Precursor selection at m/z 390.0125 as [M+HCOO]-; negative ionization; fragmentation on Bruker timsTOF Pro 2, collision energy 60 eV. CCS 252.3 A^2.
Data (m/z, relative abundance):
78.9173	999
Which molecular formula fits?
C12H16BrN3O2S
Top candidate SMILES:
C1(=O)CCC(NC(=O)NCc2ccsc2Br)CN1C
